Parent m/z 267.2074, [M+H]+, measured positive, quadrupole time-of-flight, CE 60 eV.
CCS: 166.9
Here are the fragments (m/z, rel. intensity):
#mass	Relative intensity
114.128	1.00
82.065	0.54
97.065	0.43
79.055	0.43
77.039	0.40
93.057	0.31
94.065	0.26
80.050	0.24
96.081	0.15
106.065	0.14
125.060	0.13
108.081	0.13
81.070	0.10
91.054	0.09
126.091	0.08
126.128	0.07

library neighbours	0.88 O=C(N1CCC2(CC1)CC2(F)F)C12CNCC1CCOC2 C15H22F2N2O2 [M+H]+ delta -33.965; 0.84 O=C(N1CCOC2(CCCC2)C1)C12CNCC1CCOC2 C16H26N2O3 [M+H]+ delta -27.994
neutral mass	266.1994
formula	C15H26N2O2
fragments	114.128 C7H16N+; 97.065 C6H9O+; 82.065 C5H8N+
smiles	CC1(C)CCN(C(=O)C23CNCC2CCOC3)CC1
